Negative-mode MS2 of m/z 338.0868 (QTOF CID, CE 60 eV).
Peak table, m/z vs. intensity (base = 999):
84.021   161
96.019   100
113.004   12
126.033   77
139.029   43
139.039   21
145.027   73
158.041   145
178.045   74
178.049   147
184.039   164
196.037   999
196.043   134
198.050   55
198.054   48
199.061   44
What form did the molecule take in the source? [M-H]-
Neutral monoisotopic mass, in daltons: 339.0943
What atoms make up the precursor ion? C14H11F3N5O2-
Major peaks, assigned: 196.037 C10H5F3N-; 184.039 C9H5F3N-; 158.041 C10H5FN-; 96.019 C3H2N3O-; 84.021 C2H2N3O-
Formula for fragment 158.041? C10H5FN-
What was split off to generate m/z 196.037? C4H6N4O2
Provide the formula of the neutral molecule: C14H12F3N5O2
Degrees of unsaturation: 10
Which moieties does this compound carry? amide, benzene ring, indole, trifluoromethyl
What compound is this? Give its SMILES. C(F)(F)(F)c1ccc2c(c1)cc(C(=O)NCc1n[nH]c(=O)[nH]1)n2C
